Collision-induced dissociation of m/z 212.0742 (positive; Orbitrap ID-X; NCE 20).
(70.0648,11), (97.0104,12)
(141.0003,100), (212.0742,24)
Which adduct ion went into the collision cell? [M+H]+. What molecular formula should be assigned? C10H13NO2S. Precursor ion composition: C10H14NO2S+. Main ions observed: 141.0003 C6H5O2S+; 97.0104 C5H5S+; 70.0648 C4H8N+. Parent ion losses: C4H9N (pyrrolidine) to 141.0003. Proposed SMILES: C1CCCN1Cc1ccc(C(=O)O)s1.
